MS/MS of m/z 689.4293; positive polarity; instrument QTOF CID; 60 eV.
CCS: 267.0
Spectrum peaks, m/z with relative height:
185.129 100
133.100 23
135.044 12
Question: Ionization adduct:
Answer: [2M+H]+
Question: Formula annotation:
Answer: C20H28N2O3
Question: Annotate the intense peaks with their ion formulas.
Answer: 185.129 C9H17N2O2+, 135.044 C8H7O2+, 133.100 C10H13+
Question: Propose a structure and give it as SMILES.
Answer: CC(=O)N1CCOC2CCN(C(=O)Cc3c(C)cc(C)cc3C)CC21
Question: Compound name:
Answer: 1-{4-acetyl-octahydro-2H-pyrido[4,3-b][1,4]oxazin-6-yl}-2-(2,4,6-trimethylphenyl)ethan-1-one
